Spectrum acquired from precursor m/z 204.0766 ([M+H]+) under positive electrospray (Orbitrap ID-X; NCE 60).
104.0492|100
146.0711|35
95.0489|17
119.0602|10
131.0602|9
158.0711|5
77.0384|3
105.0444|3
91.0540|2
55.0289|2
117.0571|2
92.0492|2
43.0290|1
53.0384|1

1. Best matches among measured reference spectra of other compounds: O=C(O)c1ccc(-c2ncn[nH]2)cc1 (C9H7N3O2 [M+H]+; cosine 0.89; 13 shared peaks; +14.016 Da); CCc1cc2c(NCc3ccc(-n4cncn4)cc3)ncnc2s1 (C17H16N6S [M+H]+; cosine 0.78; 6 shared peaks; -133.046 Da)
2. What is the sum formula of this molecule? C10H9N3O2
3. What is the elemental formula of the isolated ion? C10H10N3O2+
4. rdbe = 8
5. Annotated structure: O=C(O)Cn1cnc(-c2ccccc2)n1
